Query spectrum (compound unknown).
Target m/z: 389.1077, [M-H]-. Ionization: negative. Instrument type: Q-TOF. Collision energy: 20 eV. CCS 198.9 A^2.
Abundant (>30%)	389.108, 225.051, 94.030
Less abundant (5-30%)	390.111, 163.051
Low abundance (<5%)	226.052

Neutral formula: C21H18N4O2S
Deduced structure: O=C(NCCn1ccccc1=O)c1cn(-c2ccccc2)nc1-c1cccs1
